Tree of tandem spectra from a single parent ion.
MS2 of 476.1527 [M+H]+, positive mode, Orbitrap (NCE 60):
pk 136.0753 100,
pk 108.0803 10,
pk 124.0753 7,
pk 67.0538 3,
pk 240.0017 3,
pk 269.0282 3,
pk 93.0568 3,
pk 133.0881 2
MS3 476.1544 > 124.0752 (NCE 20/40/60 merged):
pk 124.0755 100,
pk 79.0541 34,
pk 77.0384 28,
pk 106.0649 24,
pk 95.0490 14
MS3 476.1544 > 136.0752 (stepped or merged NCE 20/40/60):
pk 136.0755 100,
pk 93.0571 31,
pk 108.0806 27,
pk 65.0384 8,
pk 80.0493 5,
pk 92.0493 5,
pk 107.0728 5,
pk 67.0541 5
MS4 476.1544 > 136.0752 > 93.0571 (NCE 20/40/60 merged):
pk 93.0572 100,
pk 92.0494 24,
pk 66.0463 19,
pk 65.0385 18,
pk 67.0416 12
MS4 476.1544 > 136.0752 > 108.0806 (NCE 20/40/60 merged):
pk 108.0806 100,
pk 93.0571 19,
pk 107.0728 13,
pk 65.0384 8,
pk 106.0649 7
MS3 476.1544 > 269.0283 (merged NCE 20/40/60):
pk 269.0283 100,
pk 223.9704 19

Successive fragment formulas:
C23H31BrN3O3+ -(C16H21BrN2O2)-> C7H10NO+
C23H31BrN3O3+ -(C15H21BrN2O2)-> C8H10NO+ -(C2H3O)-> C6H7N+
C23H31BrN3O3+ -(C15H21BrN2O2)-> C8H10NO+ -(CO)-> C7H10N+
C23H31BrN3O3+ -(C12H17NO2)-> C11H14BrN2O+
Deduce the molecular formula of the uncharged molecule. C23H30BrN3O3. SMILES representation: CCN(c1cc(Br)cc(C(=O)NCc2c(C)cc(C)[nH]c2=O)c1C)C1CCOCC1.
